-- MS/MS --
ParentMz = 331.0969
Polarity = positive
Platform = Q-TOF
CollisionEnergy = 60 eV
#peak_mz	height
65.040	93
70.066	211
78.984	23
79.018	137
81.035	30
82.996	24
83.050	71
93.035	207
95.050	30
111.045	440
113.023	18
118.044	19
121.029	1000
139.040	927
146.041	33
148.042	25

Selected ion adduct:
[M+H]+
Which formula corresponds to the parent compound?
C13H18N2O6S
Chemical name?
5-{[(1-methanesulfonylpyrrolidin-2-yl)formamido]methyl}-2-methylfuran-3-carboxylic acid
SMILES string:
O=C(NCc1cc(C(=O)O)c(C)o1)C1CCCN1S(C)(=O)=O
